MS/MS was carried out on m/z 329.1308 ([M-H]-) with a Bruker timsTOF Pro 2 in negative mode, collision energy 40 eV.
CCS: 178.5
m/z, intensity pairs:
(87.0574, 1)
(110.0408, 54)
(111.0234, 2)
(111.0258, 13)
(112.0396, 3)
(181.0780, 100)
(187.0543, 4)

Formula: C18H19FN2O3
Smiles: CC(=O)N(C)CC(=O)NCc1ccccc1Oc1ccccc1F
Name: N-{[2-(2-fluorophenoxy)phenyl]methyl}-2-(N-methylacetamido)acetamide
